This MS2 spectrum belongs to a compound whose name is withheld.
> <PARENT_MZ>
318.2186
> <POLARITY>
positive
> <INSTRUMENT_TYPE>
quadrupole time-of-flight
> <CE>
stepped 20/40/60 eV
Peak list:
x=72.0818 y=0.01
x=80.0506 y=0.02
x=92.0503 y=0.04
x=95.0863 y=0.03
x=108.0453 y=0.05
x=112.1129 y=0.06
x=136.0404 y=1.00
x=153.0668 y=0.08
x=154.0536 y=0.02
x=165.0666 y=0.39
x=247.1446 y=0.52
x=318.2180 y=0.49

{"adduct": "[M+H]+", "neutral_losses": "C4H9N (pyrrolidine) to 247.1446", "formula": "C18H27N3O2", "rdbe": "7", "smiles": "CCC1(N2CCCC2)CCN(C(=O)c2cncc(C)c2O)CC1"}
